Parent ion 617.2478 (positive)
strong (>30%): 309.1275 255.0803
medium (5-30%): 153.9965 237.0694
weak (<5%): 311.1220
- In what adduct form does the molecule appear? [2M+H]+
- Calculate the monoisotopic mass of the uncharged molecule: 308.1195
- Determine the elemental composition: C15H20N2O3S
- Which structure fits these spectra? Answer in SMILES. s1c(C(N)=O)ccc1C(=O)N1CCCC(OCC2CC2)C1
- Which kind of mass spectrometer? Bruker timsTOF Pro 2
- CE: 20/40/60 eV combined
- CCS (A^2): 239.1
